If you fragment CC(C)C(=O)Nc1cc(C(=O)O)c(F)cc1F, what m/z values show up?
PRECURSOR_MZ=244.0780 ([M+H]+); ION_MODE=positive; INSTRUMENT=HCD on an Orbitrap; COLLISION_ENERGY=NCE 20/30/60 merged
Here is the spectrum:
226.067 100 <C11H10F2NO2+>; 244.078 24 <C11H12F2NO3+>; 156.026 15 <C7H4F2NO+>; 43.054 13 <C3H7+>; 41.039 11 <C3H5+>; 126.035 6 <C6H5FNO+>; 206.061 5 <C11H9FNO2+>; 101.020 5
